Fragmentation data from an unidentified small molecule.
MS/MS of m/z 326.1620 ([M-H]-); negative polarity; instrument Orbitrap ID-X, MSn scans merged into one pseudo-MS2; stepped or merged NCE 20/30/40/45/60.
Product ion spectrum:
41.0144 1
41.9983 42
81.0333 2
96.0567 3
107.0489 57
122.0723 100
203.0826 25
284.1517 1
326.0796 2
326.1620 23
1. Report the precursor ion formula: C17H20N5O2-
2. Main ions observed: 122.0723 C6H8N3-; 107.0489 C5H5N3-; 41.9983 CNO-
3. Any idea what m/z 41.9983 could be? CNO-
4. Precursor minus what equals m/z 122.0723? C11H12N2O2
5. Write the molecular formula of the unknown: C17H21N5O2
6. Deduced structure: CCc1nc(C(C)NC(=O)c2ccc3c(c2)CCN3C(C)=O)n[nH]1
7. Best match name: 1-acetyl-N-[1-(5-ethyl-1H-1,2,4-triazol-3-yl)ethyl]-2,3-dihydro-1H-indole-5-carboxamide
